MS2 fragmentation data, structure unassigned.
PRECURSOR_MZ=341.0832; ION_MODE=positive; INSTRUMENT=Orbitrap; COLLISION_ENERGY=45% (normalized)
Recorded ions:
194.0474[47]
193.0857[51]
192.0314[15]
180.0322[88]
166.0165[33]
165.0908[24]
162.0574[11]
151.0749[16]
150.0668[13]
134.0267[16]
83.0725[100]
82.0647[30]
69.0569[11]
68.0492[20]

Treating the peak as [M+H]+ leaves a neutral of 341.0832 - 1.0073 = 340.0759 Da.
Of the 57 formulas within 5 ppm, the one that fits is C14H17ClN4O2S (-0.4 ppm, RDBE 8).
Identify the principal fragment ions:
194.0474 C9H9ClN3+, loss of C5H9NO2S
192.0314 C9H7ClN3+, loss of C5H11NO2S
180.0322 C8H7ClN3+, loss of C6H11NO2S
166.0165 C7H5ClN3+, loss of C7H13NO2S
134.0267 C4H8NO2S+, loss of C10H10ClN3
83.0725 C5H9N+, loss of C9H9ClN3O2S
82.0647 C5H8N+, loss of C9H10ClN3O2S
69.0569 C4H7N+, loss of C10H11ClN3O2S
68.0492 C4H6N+, loss of C10H12ClN3O2S
It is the C14H17ClN4O2S compound drawn as N#Cc1cnc(N2CCCN(S(=O)(=O)C3CC3)CC2)c(Cl)c1.
